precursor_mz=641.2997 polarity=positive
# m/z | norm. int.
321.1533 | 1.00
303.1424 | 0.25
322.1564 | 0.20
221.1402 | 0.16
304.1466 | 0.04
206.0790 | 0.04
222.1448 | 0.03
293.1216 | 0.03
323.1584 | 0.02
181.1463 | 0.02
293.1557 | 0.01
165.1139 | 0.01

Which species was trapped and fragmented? [2M+H]+
What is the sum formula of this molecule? C13H19F3N4O2
Predicted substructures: amide, piperidine, trifluoromethyl
SMILES: CCn1cnnc1C1CCN(C(=O)COCC(F)(F)F)CC1
Instrument: Bruker timsTOF Pro 2
Energy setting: 60 eV
CCS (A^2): 233.7
